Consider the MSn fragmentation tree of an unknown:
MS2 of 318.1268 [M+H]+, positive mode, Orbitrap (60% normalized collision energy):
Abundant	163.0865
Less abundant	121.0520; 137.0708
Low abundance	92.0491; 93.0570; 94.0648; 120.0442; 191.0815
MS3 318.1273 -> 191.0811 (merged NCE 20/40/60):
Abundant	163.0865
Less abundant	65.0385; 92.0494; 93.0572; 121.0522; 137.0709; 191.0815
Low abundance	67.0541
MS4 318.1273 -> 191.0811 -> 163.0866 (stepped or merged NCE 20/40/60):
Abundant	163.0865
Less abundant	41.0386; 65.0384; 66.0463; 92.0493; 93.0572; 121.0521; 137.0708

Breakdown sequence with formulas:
C16H20N3O2S+ -(C6H9NS)-> C10H11N2O2+ -(CO)-> C9H11N2O+
formula	C16H19N3O2S
smiles	c1csc(CCNC(=O)C(C)n2nc(C3CC3)ccc2=O)c1
